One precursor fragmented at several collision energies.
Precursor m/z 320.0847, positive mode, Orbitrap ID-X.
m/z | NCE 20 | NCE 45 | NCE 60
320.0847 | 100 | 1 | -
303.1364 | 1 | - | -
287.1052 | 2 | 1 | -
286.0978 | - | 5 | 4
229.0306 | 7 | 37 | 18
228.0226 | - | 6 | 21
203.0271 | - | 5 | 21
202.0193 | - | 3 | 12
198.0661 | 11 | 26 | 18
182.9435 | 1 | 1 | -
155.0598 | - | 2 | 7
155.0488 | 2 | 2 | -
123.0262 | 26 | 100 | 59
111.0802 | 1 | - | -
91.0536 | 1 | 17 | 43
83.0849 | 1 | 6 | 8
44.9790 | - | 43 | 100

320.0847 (C18H14N3OS+) is most intense at low collision energy but is overtaken by 44.9790 (CHS+) at high collision energy.
1. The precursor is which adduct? [M+H]+
2. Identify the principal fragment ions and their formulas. 229.0306 C11H7N3OS+; 228.0226 C11H6N3OS+; 198.0661 C11H8N3O+; 123.0262 C7H7S+; 91.0536 C7H7+; 44.9790 CHS+
3. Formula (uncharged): C18H13N3OS
4. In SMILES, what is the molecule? O=c1c2ccccc2nc2ccc(SCc3ccccc3)nn12
5. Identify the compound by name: 2-(benzylsulfanyl)-10H-pyridazino[6,1-b]quinazolin-10-one
